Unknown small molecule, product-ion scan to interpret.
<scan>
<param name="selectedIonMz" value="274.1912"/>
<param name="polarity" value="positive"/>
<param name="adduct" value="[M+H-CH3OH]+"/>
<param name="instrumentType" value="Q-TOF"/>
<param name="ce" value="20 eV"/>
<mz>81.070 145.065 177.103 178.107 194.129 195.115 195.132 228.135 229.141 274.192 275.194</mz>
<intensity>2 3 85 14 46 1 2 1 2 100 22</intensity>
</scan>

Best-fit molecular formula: C17H27N3O2. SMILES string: COC1CCC(NC(=O)c2cc(C3CCCCC3)n[nH]2)CC1.
